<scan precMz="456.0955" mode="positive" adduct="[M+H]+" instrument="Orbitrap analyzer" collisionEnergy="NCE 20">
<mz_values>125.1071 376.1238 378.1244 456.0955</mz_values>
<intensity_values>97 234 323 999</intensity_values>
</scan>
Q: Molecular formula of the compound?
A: C20H20ClF2N3O3S
Q: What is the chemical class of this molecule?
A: Benzenoids > Benzene and substituted derivatives > Sulfanilides
Q: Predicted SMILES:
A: O=C(c1cc(S(=O)(=O)Nc2ccccc2F)c(F)cc1Cl)N1CCN2CCCC2C1
